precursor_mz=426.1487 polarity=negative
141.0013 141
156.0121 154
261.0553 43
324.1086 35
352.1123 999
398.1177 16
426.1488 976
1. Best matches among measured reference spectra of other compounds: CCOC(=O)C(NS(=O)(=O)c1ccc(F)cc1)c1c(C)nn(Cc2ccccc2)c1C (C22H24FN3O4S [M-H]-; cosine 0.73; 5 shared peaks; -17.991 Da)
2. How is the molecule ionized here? [M-H]-
3. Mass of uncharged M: 427.1566
4. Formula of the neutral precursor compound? C22H25N3O4S
5. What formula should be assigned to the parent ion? C22H24N3O4S-
6. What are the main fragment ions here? 352.1123 C19H18N3O2S-, 156.0121 C6H6NO2S-, 141.0013 C6H5O2S-
7. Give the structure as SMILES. CCOC(=O)C(NS(=O)(=O)c1ccccc1)c1c(C)nn(Cc2ccccc2)c1C
8. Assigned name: ethyl 2-benzenesulfonamido-2-(1-benzyl-3,5-dimethyl-1H-pyrazol-4-yl)acetate
9. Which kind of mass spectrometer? Bruker timsTOF Pro 2
10. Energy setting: 20 eV
11. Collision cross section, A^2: 214.1
